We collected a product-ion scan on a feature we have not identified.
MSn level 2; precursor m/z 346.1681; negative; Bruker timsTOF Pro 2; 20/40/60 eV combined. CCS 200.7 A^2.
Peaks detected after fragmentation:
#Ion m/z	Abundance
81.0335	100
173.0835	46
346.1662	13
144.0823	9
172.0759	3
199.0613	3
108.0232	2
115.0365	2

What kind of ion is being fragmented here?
[M-H]-
What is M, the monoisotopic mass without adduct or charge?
347.1746
Annotation, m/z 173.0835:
C9H9N4-
Formula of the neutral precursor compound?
C20H21N5O
How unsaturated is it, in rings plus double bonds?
13
Structure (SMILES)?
c1(Cn2cc(NC(=O)NCc3ccc(C4CC4)cc3)cn2)ccccn1
What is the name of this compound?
1-[(4-cyclopropylphenyl)methyl]-3-{1-[(pyridin-2-yl)methyl]-1H-pyrazol-4-yl}urea
